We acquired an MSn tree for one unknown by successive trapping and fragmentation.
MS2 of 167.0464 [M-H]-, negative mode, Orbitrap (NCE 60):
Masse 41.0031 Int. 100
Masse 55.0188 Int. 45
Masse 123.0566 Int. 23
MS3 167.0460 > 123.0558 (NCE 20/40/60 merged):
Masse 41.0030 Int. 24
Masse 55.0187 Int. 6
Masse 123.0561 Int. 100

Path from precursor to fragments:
C7H7N2O3- -(CO2)-> C6H7N2O-
- What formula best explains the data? C7H8N2O3
- Suggested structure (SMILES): Cc1n[nH]c(=O)c(C(=O)O)c1C
- Best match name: 5,6-dimethyl-3-oxo-2,3-dihydropyridazine-4-carboxylic acid
